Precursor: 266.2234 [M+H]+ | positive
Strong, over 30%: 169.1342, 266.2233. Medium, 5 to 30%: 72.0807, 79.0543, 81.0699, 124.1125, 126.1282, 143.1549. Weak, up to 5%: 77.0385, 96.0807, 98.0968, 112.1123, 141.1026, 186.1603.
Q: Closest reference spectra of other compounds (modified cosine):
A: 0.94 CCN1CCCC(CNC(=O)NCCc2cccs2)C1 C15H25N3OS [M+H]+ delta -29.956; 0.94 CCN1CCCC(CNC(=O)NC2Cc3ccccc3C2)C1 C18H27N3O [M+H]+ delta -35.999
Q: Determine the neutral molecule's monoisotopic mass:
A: 265.2154
Q: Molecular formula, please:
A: C15H27N3O
Q: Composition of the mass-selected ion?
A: C15H28N3O+
Q: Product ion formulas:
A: 169.1342 C9H17N2O+; 143.1549 C8H19N2+; 126.1282 C8H16N+; 124.1125 C8H14N+; 98.0968 C6H12N+; 81.0699 C6H9+; 79.0543 C6H7+; 72.0807 C4H10N+
Q: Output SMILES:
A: C1(CNC(=O)NC2C=CCCC2)CCCN(CC)C1
Q: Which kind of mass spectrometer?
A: Bruker timsTOF Pro 2
Q: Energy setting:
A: 20/40/60 eV combined
Q: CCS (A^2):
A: 165.2
